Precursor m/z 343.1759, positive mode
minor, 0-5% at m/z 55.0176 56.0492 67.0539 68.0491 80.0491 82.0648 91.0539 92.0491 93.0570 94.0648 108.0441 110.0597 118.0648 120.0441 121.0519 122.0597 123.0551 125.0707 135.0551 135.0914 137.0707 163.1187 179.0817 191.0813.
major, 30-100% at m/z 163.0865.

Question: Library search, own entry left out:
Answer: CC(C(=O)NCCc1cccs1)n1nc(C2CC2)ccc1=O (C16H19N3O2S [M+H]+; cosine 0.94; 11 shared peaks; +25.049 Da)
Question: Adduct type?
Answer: [M+H]+
Question: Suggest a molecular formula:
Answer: C18H22N4O3
Question: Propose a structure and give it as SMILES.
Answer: CCOc1cc(CNC(=O)C(C)n2nc(C3CC3)ccc2=O)ccn1
Question: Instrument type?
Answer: Orbitrap ID-X
Question: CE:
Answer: NCE 60
